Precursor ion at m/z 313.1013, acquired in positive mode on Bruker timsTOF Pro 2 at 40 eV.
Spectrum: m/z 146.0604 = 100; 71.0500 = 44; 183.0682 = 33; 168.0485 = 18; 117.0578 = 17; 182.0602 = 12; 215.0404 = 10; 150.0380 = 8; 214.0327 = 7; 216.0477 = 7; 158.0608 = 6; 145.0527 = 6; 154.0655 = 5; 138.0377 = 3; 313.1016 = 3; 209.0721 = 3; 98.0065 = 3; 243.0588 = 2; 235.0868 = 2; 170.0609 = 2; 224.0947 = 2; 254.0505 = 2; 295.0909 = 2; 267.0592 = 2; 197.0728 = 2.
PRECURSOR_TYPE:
[M+H]+
Molecular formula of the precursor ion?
C17H17N2O2S+
Can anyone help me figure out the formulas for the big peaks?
168.0485 C8H10NOS+; 158.0608 C10H8NO+; 150.0380 C8H8NS+; 146.0604 C9H8NO+; 145.0527 C9H7NO+; 138.0377 C7H8NS+; 117.0578 C8H7N+; 71.0500 C4H7O+
How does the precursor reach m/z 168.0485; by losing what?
C9H7NO
Formula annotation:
C17H16N2O2S
Which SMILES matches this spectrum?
c1cnc2ccc(OCc3csc(C4CCCO4)n3)cc2c1
